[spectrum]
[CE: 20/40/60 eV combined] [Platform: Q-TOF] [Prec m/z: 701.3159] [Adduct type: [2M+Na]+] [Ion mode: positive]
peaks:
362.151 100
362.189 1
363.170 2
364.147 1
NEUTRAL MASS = 339.1617
FORMULA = C16H25N3O3S
